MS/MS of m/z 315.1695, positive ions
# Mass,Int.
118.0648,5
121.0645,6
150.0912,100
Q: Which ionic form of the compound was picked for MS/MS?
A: [M+H]+
Q: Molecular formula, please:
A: C18H22N2O3
Q: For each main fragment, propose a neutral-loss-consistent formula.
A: 150.0912 C9H12NO+, 121.0645 C8H9O+, 118.0648 C8H8N+
Q: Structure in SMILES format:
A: COc1ccccc1C(CNC(=O)Nc1cccc(C)c1)OC
Q: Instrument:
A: Orbitrap ID-X
Q: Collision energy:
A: NCE 30
